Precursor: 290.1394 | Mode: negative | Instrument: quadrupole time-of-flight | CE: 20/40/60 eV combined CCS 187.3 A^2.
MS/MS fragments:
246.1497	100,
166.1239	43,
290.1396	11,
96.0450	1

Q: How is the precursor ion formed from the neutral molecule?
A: [M-H]-
Q: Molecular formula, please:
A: C16H21NO4
Q: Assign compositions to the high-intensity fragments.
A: 246.1497 C15H20NO2-, 166.1239 C10H16NO-
Q: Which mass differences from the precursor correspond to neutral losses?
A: CO2 (carbon dioxide) to 246.1497
Q: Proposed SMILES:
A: O=C(O)c1occc1CNC(=O)C1CC1C1CCCCC1
